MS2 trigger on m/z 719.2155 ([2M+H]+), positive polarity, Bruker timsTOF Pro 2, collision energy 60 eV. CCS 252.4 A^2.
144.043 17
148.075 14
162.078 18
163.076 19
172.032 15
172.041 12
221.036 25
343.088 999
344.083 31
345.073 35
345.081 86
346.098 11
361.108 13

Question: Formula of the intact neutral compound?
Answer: C16H17N5O3S
Question: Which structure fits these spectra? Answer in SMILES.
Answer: N#Cc1ccccc1S(=O)(=O)N1CCCC(c2cc(C(N)=O)[nH]n2)C1
